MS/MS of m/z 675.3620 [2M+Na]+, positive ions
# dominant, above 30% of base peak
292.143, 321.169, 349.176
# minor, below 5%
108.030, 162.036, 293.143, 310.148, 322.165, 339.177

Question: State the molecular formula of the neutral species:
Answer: C17H22N6O
Question: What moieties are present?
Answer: urea, benzene ring
Question: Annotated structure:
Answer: Cn1nnc(CNC(=O)NC2C3CCC2Cc2ccccc2C3)n1
Question: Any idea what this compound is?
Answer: 3-[(2-methyl-2H-1,2,3,4-tetrazol-5-yl)methyl]-1-{tricyclo[8.2.1.0,3,8]trideca-3,5,7-trien-13-yl}urea
Question: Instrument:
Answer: Bruker timsTOF Pro 2
Question: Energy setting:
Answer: 60 eV
Question: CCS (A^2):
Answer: 262.0
